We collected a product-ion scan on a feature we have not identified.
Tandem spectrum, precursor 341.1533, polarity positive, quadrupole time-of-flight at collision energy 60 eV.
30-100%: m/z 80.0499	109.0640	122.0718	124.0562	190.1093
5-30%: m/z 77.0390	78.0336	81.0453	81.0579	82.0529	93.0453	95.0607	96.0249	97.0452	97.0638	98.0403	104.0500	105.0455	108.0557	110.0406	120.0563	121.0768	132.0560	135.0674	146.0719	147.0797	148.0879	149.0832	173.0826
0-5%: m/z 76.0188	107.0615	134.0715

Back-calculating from [M+H]+, 341.1533 - 1.0073 yields a neutral mass of 340.1460 Da.
My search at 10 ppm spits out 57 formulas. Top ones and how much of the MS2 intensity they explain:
C14H18F2N6O2 +0.3 ppm, 100%
C15H22FN4O2P -1.2 ppm, 100%
C16H22ClFN4O -1.7 ppm, 100%
C17H17FN6O +3.6 ppm, 100%
Equally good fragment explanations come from C17H17FN6O and C14H18F2N6O2. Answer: C17H17FN6O, with +3.6 ppm error and RDBE 12.
Identify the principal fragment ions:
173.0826 C9H9N4+, loss of C8H9FN2O
124.0562 C7H7FN+, loss of C10H11N5O
122.0718 C6H8N3+, loss of C11H10FN3O
96.0249 C5H3FN+, loss of C12H15N5O
95.0607 C5H7N2+, loss of C12H11FN4O
93.0453 C5H5N2+, loss of C12H13FN4O
80.0499 C5H6N+, loss of C12H12FN5O
Hence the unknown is Cc1ccc(-n2nc(C)cc2NC(=O)CCc2cncc(F)c2)nn1, corresponding to C17H17FN6O.
Be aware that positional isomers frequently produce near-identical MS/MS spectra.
